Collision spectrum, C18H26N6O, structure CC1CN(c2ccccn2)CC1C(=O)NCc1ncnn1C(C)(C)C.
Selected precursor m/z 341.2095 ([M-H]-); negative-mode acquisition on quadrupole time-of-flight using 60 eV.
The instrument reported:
m/z=97.077 | rel=1.00 | ann=C5H9N2-; m/z=93.046 | rel=0.46 | ann=C5H5N2-; m/z=81.046 | rel=0.45; m/z=204.114 | rel=0.43 | ann=C11H14N3O-; m/z=97.052 | rel=0.37 | ann=C3H5N4-; m/z=133.077 | rel=0.30 | ann=C8H9N2-; m/z=95.036 | rel=0.29 | ann=C3H3N4-; m/z=95.048 | rel=0.08; m/z=98.035 | rel=0.07; m/z=159.095 | rel=0.04 | ann=C10H11N2-; m/z=68.025 | rel=0.04 | ann=C2H2N3-; m/z=98.062 | rel=0.03 | ann=C5H8NO-; m/z=161.109 | rel=0.03 | ann=C10H13N2-; m/z=110.059 | rel=0.02
